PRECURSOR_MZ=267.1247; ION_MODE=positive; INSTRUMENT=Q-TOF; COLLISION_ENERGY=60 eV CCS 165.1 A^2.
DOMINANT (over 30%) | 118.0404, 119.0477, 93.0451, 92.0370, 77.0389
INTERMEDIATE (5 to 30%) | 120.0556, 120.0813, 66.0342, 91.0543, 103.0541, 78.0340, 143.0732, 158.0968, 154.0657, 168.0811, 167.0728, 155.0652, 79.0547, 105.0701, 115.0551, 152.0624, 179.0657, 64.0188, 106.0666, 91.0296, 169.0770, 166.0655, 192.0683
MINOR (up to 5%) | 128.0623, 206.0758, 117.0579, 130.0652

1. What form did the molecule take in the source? [M+H]+
2. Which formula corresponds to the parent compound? C15H14N4O
3. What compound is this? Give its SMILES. Cc1ccc(NC(=O)c2ccc3nncn3c2)c(C)c1
